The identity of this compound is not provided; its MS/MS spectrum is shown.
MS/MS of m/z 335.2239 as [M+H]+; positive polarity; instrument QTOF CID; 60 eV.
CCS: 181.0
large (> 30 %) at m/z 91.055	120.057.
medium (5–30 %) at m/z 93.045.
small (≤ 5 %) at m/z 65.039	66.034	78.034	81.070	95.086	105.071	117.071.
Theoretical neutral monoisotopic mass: 334.2157
Q: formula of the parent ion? C21H27N4+
Identify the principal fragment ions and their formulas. 120.057 C6H6N3+, 105.071 C8H9+, 91.055 C7H7+
Diagnostic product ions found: 91.055 = benzyl/tropylium
Which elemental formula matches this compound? C21H26N4
functional_groups: secondary amine; benzene ring; pyridine
Output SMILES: CC(NC(c1ccccc1)C1CCCCC1)c1nnc2ccccn12
